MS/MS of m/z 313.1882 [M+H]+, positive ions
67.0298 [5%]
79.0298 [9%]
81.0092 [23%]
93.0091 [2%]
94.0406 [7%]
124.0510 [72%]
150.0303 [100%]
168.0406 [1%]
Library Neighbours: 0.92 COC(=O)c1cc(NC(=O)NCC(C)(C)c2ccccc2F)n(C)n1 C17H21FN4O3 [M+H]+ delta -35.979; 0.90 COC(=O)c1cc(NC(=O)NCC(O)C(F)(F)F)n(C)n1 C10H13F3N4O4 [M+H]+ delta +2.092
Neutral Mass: 312.1798
Candidate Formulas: C11H25FN4O5 (+0.1 ppm), C14H30ClFN2S (+2.2 ppm), C14H24N4O4 (+3.7 ppm), C14H25ClN6 (-6.4 ppm), C16H31Cl2F (+7.2 ppm); 23 CHNOPSFCl formulas within 10 ppm
Formula: C14H24N4O4
Smiles: COC(=O)c1cc(NC(=O)NC(CO)CC(C)(C)C)n(C)n1
Instrument: Bruker timsTOF Pro 2
Collision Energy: 60 eV
